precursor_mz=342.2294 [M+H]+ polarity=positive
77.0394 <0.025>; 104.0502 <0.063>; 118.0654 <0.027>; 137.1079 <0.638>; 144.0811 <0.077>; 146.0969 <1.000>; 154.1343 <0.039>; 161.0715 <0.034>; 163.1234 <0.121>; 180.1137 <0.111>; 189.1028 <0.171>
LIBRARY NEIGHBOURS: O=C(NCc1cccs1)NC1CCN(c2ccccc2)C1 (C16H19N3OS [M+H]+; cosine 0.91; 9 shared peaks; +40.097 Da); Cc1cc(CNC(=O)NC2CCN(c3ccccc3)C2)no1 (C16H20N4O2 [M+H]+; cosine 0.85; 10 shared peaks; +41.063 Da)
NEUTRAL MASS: 341.2216
FORMULA: C19H27N5O
DIAGNOSTIC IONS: 77.0394 = phenyl
SMILES: n1(C)nc(C)c(CCNC(=O)NC2CCN(c3ccccc3)C2)c1C
INSTRUMENT: Bruker timsTOF Pro 2
COLLISION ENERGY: 40 eV
CCS: 178.8
